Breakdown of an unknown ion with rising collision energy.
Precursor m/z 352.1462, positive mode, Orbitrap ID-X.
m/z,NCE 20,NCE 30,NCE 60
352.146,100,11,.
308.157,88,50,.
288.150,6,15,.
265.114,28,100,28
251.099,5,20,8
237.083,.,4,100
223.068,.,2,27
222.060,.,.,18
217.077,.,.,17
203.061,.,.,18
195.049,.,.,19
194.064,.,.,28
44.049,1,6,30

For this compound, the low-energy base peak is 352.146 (C17H20F2N3O3+) and the high-energy base peak is 237.083 (C12H11F2N2O+).
Adduct	[M+H]+
Fragments	308.157 C16H20F2N3O+, 288.150 C16H19FN3O+, 265.114 C14H15F2N2O+, 251.099 C13H13F2N2O+, 237.083 C12H11F2N2O+, 223.068 C11H9F2N2O+, 222.060 C11H8F2N2O+, 217.077 C12H10FN2O+
Formula	C17H19F2N3O3
Class	Quinoline carboxylic acids
Smiles	CCn1cc(C(=O)O)c(=O)c2cc(F)c(N3CCNC(C)C3)c(F)c21
Name	lomefloxacin
